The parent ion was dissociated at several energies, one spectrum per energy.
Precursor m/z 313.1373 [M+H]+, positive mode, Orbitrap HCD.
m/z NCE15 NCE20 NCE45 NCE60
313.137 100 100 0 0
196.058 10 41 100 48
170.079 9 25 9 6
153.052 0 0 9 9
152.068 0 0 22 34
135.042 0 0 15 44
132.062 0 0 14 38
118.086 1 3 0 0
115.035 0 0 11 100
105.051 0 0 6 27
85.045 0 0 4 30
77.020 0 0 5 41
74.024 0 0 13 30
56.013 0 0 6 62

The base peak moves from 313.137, C12H20F3N2O4+, at the lowest energy to 115.035, C6H5F2+, at the highest.
{"fragments": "196.058 C7H9F3NO2+; 170.079 C6H11F3NO+; 152.068 C6H9F3N+; 135.042 C6H6F3+; 132.062 C6H8F2N+; 115.035 C6H5F2+; 105.051 C5H7F2+; 77.020 C3H3F2+", "formula": "C12H19F3N2O4", "smiles": "O=C(NCC1COCCO1)N1CCC(O)(C(F)(F)F)CC1"}
